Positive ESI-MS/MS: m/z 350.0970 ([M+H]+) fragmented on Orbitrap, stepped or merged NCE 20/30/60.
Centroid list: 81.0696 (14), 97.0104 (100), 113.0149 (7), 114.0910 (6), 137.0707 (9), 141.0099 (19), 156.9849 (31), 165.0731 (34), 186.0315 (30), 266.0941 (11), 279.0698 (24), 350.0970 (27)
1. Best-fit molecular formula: C18H20ClNO2S
2. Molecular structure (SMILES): O=C(COc1ccc(Cl)cc1)NCC1(c2ccsc2)CCCC1
